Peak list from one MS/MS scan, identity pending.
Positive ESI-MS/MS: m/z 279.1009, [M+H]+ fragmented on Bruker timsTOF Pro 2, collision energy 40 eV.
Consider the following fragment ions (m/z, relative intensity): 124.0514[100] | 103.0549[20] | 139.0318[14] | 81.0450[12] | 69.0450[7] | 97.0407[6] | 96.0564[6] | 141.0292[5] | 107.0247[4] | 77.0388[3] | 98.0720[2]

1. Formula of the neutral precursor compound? C13H15ClN4O
2. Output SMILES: CC(NC(=O)Nc1cnn(C)c1)c1cccc(Cl)c1
